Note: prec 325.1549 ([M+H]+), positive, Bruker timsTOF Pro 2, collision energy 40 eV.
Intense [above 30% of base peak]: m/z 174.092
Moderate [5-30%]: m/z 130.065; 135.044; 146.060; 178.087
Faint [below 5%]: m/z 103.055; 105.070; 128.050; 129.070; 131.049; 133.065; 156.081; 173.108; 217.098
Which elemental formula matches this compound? C19H20N2O3. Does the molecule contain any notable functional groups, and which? amide, lactam, benzene ring, furan. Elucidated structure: O=C(NCCN1CCc2ccccc2C1=O)c1occ2c1CCC2.
